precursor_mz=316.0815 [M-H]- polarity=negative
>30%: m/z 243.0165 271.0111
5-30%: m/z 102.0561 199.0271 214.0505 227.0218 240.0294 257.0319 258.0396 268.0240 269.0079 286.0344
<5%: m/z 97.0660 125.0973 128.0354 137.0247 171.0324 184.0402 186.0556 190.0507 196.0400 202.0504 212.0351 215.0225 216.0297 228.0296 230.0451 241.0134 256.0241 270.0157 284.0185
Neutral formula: C16H15NO6. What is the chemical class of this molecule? Organoheterocyclic compounds > Quinolines and derivatives > Benzoquinolines. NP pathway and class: Alkaloids > Anthranilic acid alkaloids. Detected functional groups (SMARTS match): phenol, methoxy, benzene ring, pyridine. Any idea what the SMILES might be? c12ccc(O)c(OC)c1n(C)c1c(OC)c(O)cc(O)c1c2=O. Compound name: buxifoliadine-H. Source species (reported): Atalantia buxifolia. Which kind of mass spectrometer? Orbitrap ID-X. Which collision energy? NCE 60.
